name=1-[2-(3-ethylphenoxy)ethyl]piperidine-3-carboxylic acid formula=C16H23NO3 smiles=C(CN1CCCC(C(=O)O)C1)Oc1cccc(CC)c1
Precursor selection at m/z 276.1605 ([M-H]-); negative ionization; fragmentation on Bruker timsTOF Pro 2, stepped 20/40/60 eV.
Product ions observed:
# STRONG (>30%)
106.0425 [C7H6O-] 121.0664 [C8H9O-] 276.1607 [C16H22NO3-]
# MEDIUM (5-30%)
154.0878 [C8H12NO2-]
